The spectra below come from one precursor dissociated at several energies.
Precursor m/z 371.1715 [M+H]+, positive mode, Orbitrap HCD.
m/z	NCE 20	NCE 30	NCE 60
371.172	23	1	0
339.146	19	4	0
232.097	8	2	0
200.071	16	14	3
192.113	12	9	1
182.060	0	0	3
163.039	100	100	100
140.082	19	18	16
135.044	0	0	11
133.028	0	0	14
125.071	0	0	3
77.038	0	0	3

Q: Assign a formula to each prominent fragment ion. 339.146 C18H19N4O3+; 200.071 C12H10NO2+; 192.113 C10H14N3O+; 163.039 C9H7O3+; 140.082 C6H10N3O+; 135.044 C8H7O2+; 133.028 C8H5O2+
Anyone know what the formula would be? C19H22N4O4
Structure, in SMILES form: C1(Oc2ccc(N(C)C)nn2)CCN(C(=O)c2ccccc2C(=O)OC)C1
